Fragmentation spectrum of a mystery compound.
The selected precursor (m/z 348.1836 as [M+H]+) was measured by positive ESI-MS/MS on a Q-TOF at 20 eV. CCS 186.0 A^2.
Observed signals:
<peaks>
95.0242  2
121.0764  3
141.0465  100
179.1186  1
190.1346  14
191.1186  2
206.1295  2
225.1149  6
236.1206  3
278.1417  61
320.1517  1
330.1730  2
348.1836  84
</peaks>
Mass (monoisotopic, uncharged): 347.1758
Precursor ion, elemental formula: C17H23FN5O2+
Exercise: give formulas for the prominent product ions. 278.1417 C13H17FN5O+, 236.1206 C12H15FN3O+, 141.0465 C6H6FN2O+
Looking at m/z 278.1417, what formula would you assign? C13H17FN5O+
Precursor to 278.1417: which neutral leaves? C4H6O
Which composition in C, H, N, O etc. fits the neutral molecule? C17H22FN5O2
Anyone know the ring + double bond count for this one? 9
What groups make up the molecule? amide; pyrrolidine; pyrazole
Deduced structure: CC(C)c1nnc(C23CCC2CCN3C(=O)c2cnn(CCF)c2)o1
